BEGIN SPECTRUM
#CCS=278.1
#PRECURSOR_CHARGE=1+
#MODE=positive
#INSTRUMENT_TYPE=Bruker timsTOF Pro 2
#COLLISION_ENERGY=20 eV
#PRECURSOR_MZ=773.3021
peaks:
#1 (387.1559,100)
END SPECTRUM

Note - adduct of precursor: [2M+H]+. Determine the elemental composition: C20H22N2O6. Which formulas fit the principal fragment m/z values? 387.1559 C20H23N2O6+.
